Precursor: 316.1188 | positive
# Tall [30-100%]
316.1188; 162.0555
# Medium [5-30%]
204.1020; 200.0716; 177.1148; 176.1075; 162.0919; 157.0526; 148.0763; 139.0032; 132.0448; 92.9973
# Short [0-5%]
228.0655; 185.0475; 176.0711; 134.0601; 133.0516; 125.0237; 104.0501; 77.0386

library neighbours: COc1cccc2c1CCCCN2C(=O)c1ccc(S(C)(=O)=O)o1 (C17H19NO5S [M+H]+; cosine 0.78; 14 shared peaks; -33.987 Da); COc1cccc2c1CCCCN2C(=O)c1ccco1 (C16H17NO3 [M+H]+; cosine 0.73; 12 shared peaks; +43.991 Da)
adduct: [M+H]+
formula: C17H17NO5
precursor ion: C17H18NO5+
fragments: 177.1148 C11H15NO+, 162.0919 C10H12NO+, 162.0555 C9H8NO2+, 157.0526 C10H7NO+, 139.0032 C6H3O4+
smiles: c1(C(=O)O)coc(C(=O)N2CCCCc3cc(OC)ccc32)c1
name: 5-(7-methoxy-2,3,4,5-tetrahydro-1H-1-benzazepine-1-carbonyl)furan-3-carboxylic acid
instrument: Bruker timsTOF Pro 2
collision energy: stepped 20/40/60 eV
ccs: 170.0
